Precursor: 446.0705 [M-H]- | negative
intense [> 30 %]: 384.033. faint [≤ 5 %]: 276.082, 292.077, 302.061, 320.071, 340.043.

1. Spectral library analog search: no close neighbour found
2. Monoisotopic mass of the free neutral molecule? 447.0788
3. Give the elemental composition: C21H18FNO7S
4. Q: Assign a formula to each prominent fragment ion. 384.033 C19H11FNO5S-
5. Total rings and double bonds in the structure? 13
6. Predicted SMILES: O=C(OCCO)c1ccc(NS(=O)(=O)c2cccc(-c3cc(F)ccc3O)c2)cc1O
7. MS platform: Orbitrap ID-X
8. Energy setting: NCE 30
